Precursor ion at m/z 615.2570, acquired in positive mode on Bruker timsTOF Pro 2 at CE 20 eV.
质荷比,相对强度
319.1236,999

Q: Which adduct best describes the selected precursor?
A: [2M+Na]+
Q: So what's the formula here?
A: C15H18F2N2O2
Q: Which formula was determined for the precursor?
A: C30H36F4N4NaO4+
